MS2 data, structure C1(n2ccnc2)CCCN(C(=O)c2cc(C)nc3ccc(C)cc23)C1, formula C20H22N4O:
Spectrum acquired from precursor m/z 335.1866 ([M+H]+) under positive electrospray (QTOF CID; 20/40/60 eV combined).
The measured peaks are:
m/z 115.055   13 | 116.051   7 [C8H6N+] | 127.055   2 [C10H7+] | 128.063   6 | 129.070   11 | 141.058   7 [C10H7N+] | 154.066   4 [C11H8N+] | 156.081   100 [C11H10N+] | 184.076   69 [C12H10NO+] | 225.103   4 [C14H13N2O+] | 267.150   31 [C17H19N2O+] | 335.187   51 [C20H23N4O+]
